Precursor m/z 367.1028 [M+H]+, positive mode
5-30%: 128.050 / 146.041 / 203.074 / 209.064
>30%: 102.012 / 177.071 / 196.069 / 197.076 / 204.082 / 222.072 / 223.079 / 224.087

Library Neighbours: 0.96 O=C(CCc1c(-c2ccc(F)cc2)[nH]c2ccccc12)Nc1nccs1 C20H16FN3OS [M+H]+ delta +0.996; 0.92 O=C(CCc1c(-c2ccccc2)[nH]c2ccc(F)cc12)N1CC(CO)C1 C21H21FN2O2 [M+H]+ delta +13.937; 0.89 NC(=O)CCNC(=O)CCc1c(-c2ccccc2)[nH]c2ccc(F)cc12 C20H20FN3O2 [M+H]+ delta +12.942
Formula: C19H15FN4OS
Smiles: O=C(CCc1c(-c2ccccc2)[nH]c2ccc(F)cc12)Nc1nncs1
Instrument: Bruker timsTOF Pro 2
Collision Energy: 60 eV
Ccs: 179.0
